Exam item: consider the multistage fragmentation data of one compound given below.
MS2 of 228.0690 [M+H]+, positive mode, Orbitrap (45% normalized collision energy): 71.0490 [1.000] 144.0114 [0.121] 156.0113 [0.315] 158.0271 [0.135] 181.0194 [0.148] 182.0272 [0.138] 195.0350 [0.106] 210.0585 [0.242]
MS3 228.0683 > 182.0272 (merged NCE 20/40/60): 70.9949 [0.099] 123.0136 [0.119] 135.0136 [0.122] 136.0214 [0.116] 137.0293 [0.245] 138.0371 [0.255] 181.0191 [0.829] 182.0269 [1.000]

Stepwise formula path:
C10H14NO3S+ -(C2H6O)-> C8H8NO2S+
Candidate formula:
C10H13NO3S
Structure, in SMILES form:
Cc1nc(C2CCCOC2)sc1C(=O)O
